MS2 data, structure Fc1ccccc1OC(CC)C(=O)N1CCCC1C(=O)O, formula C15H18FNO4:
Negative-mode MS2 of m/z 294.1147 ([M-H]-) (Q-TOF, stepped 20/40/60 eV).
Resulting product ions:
small peaks [<5%] | 114.056	110.017	95.030
mid-size peaks [5-30%] | 294.116	179.051	91.019
big peaks [>30%] | 111.025
Collision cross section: 168.6
